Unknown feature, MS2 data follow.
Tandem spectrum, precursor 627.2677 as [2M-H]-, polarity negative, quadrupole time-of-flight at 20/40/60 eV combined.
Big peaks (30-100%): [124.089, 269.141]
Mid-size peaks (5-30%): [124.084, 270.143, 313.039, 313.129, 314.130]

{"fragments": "313.129 C16H17N4O3-; 269.141 C15H17N4O-; 124.089 C6H10N3-", "formula": "C16H18N4O3", "rdbe": "10", "groups": "carboxylic acid; amide; benzene ring", "smiles": "c1ccc2c(c1)C(C(=O)O)CN2C(=O)c1ncn(C(C)(C)C)n1"}
